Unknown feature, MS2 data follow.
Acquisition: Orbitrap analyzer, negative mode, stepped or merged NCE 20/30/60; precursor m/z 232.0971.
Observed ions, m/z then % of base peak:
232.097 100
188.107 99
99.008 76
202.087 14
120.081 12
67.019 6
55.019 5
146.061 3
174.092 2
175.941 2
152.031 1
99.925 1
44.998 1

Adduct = [M-H]-
Neutral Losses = CH2O (formaldehyde) to 202.087, CO2 (carbon dioxide) to 188.107
Formula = C13H15NO3
Groups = carboxylic acid, lactam, benzene ring
Smiles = Cc1ccc(N2CC(C(=O)O)CC2=O)cc1C
